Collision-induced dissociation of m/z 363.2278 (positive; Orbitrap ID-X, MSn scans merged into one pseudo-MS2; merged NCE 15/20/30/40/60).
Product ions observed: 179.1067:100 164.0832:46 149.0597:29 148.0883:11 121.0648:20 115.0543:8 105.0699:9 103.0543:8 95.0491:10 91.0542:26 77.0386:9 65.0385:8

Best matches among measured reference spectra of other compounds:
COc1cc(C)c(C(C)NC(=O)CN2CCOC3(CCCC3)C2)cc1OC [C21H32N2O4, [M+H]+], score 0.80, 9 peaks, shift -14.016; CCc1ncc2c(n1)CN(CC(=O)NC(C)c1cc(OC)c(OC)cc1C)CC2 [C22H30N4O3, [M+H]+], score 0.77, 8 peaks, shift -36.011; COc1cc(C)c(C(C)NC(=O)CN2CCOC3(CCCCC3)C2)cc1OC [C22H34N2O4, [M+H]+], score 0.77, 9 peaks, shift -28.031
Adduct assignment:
[M+H]+
Molecular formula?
C20H30N2O4
Peaks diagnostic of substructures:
91.0542 = benzyl/tropylium; 77.0386 = phenyl
Which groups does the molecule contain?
amide; methoxy; tertiary amine; benzene ring; morpholine
Annotated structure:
COc1cc(C)c(C(C)NC(=O)CN2CCOC3(CCC3)C2)cc1OC
Name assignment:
N-[1-(4,5-dimethoxy-2-methylphenyl)ethyl]-2-{5-oxa-8-azaspiro[3.5]nonan-8-yl}acetamide
